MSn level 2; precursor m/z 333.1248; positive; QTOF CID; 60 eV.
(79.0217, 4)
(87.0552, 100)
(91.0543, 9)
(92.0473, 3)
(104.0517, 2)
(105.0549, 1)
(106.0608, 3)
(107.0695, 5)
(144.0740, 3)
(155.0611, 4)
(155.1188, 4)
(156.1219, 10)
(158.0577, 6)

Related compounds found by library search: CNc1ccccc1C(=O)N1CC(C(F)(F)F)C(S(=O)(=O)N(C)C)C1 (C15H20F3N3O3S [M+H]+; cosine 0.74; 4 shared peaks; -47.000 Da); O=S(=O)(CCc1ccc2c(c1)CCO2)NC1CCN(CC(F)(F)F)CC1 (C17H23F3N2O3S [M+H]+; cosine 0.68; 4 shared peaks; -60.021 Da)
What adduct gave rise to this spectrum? [M+Na]+
Formula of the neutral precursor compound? C15H22N2O3S
Major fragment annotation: 155.1188 C8H15N2O+; 92.0473 C4H7NNa+; 91.0543 C7H7+; 87.0552 C3H7N2O+; 79.0217 C2H7OS+
RDBE: 6
Annotation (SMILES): O=C(NCCS(=O)(=O)Cc1ccccc1)NC1CCCC1
